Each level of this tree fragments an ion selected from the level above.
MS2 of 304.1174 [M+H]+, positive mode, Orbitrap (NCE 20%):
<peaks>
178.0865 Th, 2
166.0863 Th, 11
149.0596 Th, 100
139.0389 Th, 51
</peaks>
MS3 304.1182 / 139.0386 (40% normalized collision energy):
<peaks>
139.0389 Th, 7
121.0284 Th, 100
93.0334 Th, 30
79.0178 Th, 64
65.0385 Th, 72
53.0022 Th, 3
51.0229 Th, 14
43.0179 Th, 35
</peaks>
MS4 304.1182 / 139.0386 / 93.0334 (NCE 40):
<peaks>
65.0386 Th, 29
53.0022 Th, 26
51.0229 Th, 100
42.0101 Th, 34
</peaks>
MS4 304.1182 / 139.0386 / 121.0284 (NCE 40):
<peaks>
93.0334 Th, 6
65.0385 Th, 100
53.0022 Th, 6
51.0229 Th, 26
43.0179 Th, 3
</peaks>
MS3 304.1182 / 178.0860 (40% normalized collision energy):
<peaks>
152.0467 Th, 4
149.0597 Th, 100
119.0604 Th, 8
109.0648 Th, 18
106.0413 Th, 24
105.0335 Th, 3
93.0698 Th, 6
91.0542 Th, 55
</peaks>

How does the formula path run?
C16H18NO5+, minus C9H11NO2 gives C7H7O3+, minus CH2O2 gives C6H5O+
C16H18NO5+, minus C9H11NO2 gives C7H7O3+, minus H2O gives C7H5O2+
C16H18NO5+, minus C6H6O3 gives C10H12NO2+
1. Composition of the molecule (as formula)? C16H17NO5
2. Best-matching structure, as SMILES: COc1ccc(C)cc1C(=O)NCc1cc(C(=O)O)c(C)o1
3. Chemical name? 5-{[(2-methoxy-5-methylphenyl)formamido]methyl}-2-methylfuran-3-carboxylic acid
